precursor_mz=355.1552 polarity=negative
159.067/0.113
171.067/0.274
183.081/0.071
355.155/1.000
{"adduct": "[M-H]-", "candidate_formulas": "C17H20F4N4 (+0.2 ppm), C11H22F2N6O5 (+1.4 ppm), C14H21F5N4O (-3.0 ppm), C22H20N4O (-3.5 ppm), C15H33O3PS2 (+4.5 ppm); 30 CHNOPSFCl formulas within 5 ppm", "formula": "C22H20N4O", "fragments": "183.081 C13H11O-; 171.067 C9H7N4-; 159.067 C8H7N4-", "class": "Benzenoids > Benzene and substituted derivatives > Diphenylethers", "smiles": "Nc1ccc2ncnc(NCCc3ccc(Oc4ccccc4)cc3)c2c1", "instrument": "Orbitrap ID-X", "collision_energy": "NCE 20"}
